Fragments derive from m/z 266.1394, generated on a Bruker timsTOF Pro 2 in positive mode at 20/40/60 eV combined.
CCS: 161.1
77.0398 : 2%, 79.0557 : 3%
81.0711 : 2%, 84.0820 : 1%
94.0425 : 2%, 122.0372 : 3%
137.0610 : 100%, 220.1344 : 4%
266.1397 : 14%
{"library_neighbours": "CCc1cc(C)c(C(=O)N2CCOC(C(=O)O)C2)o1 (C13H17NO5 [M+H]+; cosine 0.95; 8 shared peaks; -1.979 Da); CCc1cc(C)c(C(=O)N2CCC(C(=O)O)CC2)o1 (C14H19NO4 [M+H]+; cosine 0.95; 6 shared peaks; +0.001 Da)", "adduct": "[M+H]+", "formula": "C14H19NO4", "rdbe": "6", "smiles": "CCc1cc(C)c(C(=O)N2CCC(C)(C(=O)O)C2)o1"}
